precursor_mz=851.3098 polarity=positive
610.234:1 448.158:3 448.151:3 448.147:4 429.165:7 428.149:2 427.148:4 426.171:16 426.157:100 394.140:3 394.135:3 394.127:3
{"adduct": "[2M+H]+", "formula": "C21H23N5O3S", "rdbe": "13", "instrument": "Bruker timsTOF Pro 2", "collision_energy": "40 eV", "ccs": "242.7"}
